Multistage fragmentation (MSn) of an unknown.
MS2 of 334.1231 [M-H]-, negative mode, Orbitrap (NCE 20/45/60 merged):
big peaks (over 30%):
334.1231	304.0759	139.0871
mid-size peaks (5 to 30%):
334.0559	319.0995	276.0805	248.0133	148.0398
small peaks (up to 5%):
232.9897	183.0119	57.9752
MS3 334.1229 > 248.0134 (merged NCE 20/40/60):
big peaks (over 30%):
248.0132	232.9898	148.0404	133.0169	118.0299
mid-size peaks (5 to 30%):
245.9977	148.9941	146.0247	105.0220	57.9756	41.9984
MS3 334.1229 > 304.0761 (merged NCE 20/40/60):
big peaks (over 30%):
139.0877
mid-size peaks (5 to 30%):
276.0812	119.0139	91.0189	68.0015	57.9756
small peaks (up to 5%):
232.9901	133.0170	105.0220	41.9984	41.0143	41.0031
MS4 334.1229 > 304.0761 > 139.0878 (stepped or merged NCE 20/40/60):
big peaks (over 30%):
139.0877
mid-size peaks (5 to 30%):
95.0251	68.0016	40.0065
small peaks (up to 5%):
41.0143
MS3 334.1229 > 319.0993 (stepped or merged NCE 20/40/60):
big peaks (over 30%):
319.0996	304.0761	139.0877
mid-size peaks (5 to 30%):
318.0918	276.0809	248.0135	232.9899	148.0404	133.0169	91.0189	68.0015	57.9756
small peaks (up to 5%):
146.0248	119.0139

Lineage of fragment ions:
C16H20N3O3S- -(C6H14)-> C10H6N3O3S-
C16H20N3O3S- -(C2H6)-> C14H14N3O3S-
C16H20N3O3S- -(CH3)-> C15H17N3O3S-
{"formula": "C16H21N3O3S", "smiles": "CCC(CC)C(=O)Nc1nnc(-c2ccc(OC)c(OC)c2)s1"}
